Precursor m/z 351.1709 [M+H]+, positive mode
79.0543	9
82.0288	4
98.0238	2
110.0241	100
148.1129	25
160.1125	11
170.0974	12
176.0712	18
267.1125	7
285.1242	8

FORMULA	C21H22N2O3
SMILES	O=C(CN1C(=O)C2C3C=CC(C3)C2C1=O)Nc1cccc2c1CCCC2
NAME	2-{3,5-dioxo-4-azatricyclo[5.2.1.0,2,6]dec-8-en-4-yl}-N-(5,6,7,8-tetrahydronaphthalen-1-yl)acetamide
INSTRUMENT	Bruker timsTOF Pro 2
COLLISION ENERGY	40 eV
CCS	181.0
